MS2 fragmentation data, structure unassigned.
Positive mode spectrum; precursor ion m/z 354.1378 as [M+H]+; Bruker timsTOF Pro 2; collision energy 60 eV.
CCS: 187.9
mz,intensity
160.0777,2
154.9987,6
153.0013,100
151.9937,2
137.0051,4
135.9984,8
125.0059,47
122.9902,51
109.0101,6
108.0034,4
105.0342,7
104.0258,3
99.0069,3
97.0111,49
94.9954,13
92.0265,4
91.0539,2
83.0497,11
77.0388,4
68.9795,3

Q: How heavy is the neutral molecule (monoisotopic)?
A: 353.1297
Q: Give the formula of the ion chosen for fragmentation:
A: C17H24NO5S+
Q: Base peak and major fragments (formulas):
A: 153.0013 C7H5O2S+; 135.9984 C7H4OS+; 125.0059 C6H5OS+; 122.9902 C6H3OS+; 105.0342 C7H5O+; 97.0111 C5H5S+; 94.9954 C5H3S+; 83.0497 C5H7O+
Q: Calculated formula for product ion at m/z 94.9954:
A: C5H3S+
Q: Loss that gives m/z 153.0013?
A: C10H19NO3
Q: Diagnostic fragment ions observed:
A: 105.0342 = benzoyl; 77.0388 = phenyl
Q: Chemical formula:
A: C17H23NO5S
Q: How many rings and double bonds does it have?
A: 7
Q: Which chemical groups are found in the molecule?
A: carboxylic acid; amide; benzene ring
Q: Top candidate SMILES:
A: CC(C)S(=O)c1ccc(C(=O)N(CC(=O)O)C2CCOCC2)cc1
Q: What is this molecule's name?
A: 2-[N-(oxan-4-yl)-1-[4-(propane-2-sulfinyl)phenyl]formamido]acetic acid
